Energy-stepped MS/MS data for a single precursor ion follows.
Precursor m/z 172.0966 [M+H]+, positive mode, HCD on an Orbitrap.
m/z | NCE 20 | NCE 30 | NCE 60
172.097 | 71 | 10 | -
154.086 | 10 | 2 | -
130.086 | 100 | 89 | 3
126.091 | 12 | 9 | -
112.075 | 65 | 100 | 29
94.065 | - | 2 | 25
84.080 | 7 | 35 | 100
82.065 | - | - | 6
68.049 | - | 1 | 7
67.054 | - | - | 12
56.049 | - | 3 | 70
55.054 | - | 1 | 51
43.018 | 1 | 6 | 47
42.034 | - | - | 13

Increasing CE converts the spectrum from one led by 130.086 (C6H12NO2+) to one led by 84.080 (C5H10N+).
Q: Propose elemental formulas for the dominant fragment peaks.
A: 154.086 C8H12NO2+, 130.086 C6H12NO2+, 126.091 C7H12NO+, 112.075 C6H10NO+, 94.065 C6H8N+, 84.080 C5H10N+, 67.054 C5H7+, 56.049 C3H6N+
Q: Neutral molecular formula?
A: C8H13NO3
Q: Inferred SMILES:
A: CC(=O)N1CCC(C(=O)O)CC1
